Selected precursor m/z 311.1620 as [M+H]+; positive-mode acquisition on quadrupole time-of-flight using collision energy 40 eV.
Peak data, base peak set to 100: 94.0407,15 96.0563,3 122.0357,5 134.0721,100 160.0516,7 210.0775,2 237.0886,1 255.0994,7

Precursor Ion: C16H19N6O+
Formula: C16H18N6O
Rdbe: 11
Name: 3-amino-N-(1-tert-butyl-1H-1,3-benzodiazol-2-yl)pyrazine-2-carboxamide
Smiles: CC(C)(C)n1c(NC(=O)c2nccnc2N)nc2ccccc21
